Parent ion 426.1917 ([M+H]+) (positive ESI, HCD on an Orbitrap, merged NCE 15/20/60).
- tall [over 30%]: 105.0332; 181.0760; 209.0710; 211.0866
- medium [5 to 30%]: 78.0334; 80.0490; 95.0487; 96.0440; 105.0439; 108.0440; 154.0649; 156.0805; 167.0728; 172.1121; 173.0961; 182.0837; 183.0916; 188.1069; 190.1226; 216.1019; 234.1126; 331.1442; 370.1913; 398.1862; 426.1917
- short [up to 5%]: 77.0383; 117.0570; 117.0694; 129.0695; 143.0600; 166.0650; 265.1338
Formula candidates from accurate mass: C17H27N7O4S (-0.2 ppm), C25H23N5O2 (-1.8 ppm), C22H32FNO2S2 (-3.4 ppm); 61 CHNOPSFCl formulas within 5 ppm
Molecular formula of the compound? C25H23N5O2
Fragmentation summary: 216.1019 C13H14NO2+, 188.1069 C12H14NO+, 173.0961 C12H13O+, 105.0332 C7H5O+, 95.0487 C6H7O+
Top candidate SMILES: O=C(c1ccccc1)C1CCN(C(=O)c2nnn(-c3ccccc3)c2-n2cccc2)CC1
